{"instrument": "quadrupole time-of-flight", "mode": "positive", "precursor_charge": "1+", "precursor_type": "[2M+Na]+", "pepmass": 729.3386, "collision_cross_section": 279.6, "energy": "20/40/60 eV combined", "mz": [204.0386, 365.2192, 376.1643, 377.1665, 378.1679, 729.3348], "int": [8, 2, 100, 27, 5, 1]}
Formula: C20H23N3O3
Fragments: 376.1643 C20H23N3NaO3+; 204.0386 C7H7N3NaO3+
Groups: amide; benzene ring; pyrimidine
Smiles: N1(C(=O)c2c[nH]c(=O)n(C)c2=O)CC2(CCCCC2)C1c1ccccc1
Name: 3-methyl-5-{1-phenyl-2-azaspiro[3.5]nonane-2-carbonyl}-1,2,3,4-tetrahydropyrimidine-2,4-dione
